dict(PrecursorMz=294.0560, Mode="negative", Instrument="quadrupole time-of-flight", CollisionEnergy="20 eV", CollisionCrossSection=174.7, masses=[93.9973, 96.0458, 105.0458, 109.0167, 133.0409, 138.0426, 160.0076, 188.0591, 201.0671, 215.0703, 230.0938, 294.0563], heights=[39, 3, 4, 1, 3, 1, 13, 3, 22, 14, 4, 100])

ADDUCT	[M-H]-
NEUTRAL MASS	295.0627
CANDIDATE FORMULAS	C20H9NO2 (-0.2 ppm), C12H13N3O4S (+2.0 ppm), C11H18ClNO4S (-4.2 ppm), C9H12ClF2N5O2 (-5.0 ppm); 50 CHNOPSFCl formulas within 10 ppm
FORMULA	C12H13N3O4S
SMILES	CNS(=O)(=O)c1cc(C(=O)NCc2cccnc2)co1
